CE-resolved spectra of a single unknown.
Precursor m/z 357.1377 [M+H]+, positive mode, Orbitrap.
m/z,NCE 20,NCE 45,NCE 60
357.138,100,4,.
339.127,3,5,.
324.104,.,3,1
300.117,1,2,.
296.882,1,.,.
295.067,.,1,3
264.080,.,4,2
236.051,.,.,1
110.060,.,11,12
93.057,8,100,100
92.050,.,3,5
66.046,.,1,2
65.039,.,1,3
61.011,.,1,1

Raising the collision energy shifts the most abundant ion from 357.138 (C18H21N4O2S+) to 93.057 (C6H7N+).
Q: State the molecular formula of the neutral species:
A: C18H20N4O2S
Q: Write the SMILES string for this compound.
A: CCCc1cnc2c(c1SCc1ccccn1)c(=O)n(C)c(=O)n2C
